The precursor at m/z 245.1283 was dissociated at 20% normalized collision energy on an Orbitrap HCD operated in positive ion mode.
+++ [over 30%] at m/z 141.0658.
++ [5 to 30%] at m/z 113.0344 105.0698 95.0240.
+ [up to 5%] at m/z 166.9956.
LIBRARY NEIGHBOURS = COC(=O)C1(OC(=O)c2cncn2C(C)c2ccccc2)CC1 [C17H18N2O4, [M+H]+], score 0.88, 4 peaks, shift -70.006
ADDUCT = [M+H]+
NEUTRAL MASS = 244.1212
CANDIDATE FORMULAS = C14H16N2O2 (-0.6 ppm), C6H18ClFN6O (-1.8 ppm), C11H20ClF3 (+1.9 ppm), C7H16N8S (-3.4 ppm), C9H16F4N2O (+4.7 ppm); 7 CHNOPSFCl formulas within 5 ppm
FORMULA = C14H16N2O2
FRAGMENTS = 141.0658 C6H9N2O2+, 113.0344 C4H5N2O2+, 105.0698 C8H9+, 95.0240 C4H3N2O+
CLASS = Imidazoles
SMILES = c1ccccc1C(C)n1cncc1C(=O)OCC
NAME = Etomidate
